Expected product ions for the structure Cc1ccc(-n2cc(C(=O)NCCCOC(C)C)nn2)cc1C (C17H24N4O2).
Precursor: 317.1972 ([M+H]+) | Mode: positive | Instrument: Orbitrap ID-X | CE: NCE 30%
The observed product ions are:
146.0961/87 172.0756/999 181.1446/60 229.1336/28 257.1395/126 [C14H17N4O+]
